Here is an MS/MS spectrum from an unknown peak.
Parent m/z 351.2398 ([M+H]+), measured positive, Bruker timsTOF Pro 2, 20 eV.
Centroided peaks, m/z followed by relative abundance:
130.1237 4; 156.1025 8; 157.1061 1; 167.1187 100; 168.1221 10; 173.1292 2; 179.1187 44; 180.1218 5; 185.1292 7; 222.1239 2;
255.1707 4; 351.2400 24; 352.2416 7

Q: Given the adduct [M+H]+, what is the neutral mass? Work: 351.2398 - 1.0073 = 350.2325 Da.
10 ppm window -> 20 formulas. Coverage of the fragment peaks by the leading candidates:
C18H30N4O3 +2.1 ppm, 91%
C16H27FN8 -5.0 ppm, 77%
C23H30N2O -9.4 ppm, 76%
C14H26N10O +9.8 ppm, 91%
Equally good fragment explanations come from C18H30N4O3 and C14H26N10O. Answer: C18H30N4O3, with +2.1 ppm error and RDBE 6.
Diagnostic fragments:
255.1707 C13H23N2O3+, loss of C5H8N2
185.1292 C9H17N2O2+, loss of C9H14N2O
179.1187 C10H15N2O+, loss of C8H16N2O2
167.1187 C9H15N2O+, loss of C9H16N2O2
156.1025 C8H14NO2+, loss of C10H17N3O
Pieces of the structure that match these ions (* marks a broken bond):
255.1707 *C1OCCC1CNC(=O)N1CC(C)OC(C)(C)C1
185.1292 *CNC(=O)N1CC(C)OC(C)(C)C1
179.1187 *CC1CCOC1c1ccnn1CC
167.1187 *C1CCOC1c1ccnn1CC
All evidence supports C18H30N4O3 with the connectivity CCn1nccc1C1OCCC1CNC(=O)N1CC(C)OC(C)(C)C1.
